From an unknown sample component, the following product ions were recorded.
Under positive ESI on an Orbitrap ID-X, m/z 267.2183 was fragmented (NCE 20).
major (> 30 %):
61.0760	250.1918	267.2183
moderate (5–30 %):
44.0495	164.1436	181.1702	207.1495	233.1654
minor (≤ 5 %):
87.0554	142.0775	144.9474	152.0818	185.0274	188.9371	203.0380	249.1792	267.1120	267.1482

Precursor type [M+H]+; M(neutral) = 267.2183 - 1.0073 = 266.2110 Da.
Mass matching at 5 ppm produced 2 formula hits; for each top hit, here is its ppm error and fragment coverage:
C14H26N4O +1.4 ppm, 91%
C11H27FN4O2 -2.9 ppm, 21%
Best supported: C14H26N4O, mass error +1.4 ppm, RDBE 4.
What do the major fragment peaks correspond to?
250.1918 C14H24N3O+, loss of ammonia (H3N)
207.1495 C12H19N2O+, loss of C2H8N2
181.1702 C11H21N2+, loss of C3H6N2O
164.1436 C11H18N+, loss of C3H9N3O
61.0760 C2H9N2+, loss of C12H18N2O
Fragment-to-structure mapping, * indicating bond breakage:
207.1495 *C(=O)NCC1(N)C2CC3CC(C2)CC1C3
181.1702 *NCC1(N)C2CC3CC(C2)CC1C3
164.1436 *CC1(N)C2CC3CC(C2)CC1C3
61.0760 *NCCN
These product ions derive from NC1(CNC(=O)NCCN)C2CC3CC(C2)CC1C3, molecular formula C14H26N4O.
